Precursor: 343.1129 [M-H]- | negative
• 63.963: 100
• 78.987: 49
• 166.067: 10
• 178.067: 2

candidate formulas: C18H20N2O3S (+2.1 ppm), C10H16F4N6O3 (-5.3 ppm), C23H20OS (-9.6 ppm); 81 CHNOPSFCl formulas within 10 ppm
formula: C18H20N2O3S
groups: amide; sulfone; aniline nitrogen; benzene ring
smiles: C1C(NC(=O)CNc2ccccc2-c2ccccc2)CCS1(=O)=O
name: 2-({[1,1'-biphenyl]-2-yl}amino)-N-(1,1-dioxo-1lambda6-thiolan-3-yl)acetamide
instrument: Bruker timsTOF Pro 2
collision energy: 60 eV
ccs: 183.0
